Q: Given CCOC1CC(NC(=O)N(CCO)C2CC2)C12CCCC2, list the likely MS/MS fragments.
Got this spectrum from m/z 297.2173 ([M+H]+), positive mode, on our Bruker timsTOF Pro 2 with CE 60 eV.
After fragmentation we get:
strong (>30%): 91.0543 [C7H7+] 84.0810 [C5H10N+] 79.0546 [C6H7+] 77.0390 [C6H5+]
medium (5-30%): 105.0704 [C8H9+] 102.0916 [C5H12NO+] 81.0699 [C6H9+] 67.0544 [C5H7+]
weak (<5%): 107.0855 [C8H11+] 92.0620 [C7H8+] 88.0397 [C3H6NO2+] 84.0447 [C4H6NO+] 82.0652 [C5H8N+] 65.0388 [C5H5+]
